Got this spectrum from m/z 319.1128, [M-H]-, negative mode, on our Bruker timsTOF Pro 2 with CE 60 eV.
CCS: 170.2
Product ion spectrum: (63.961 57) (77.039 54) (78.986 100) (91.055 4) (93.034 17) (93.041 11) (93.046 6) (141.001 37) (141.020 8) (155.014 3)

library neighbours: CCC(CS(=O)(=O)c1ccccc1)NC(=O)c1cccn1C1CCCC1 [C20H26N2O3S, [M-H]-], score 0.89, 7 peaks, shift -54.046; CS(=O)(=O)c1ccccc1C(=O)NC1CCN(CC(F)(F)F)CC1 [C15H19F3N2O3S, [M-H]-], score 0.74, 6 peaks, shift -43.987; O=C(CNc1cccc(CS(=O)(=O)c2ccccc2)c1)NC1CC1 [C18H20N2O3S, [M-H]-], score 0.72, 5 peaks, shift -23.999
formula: C16H20N2O3S
smiles: CCC(CS(=O)(=O)c1ccccc1)NC(=O)c1cccn1C
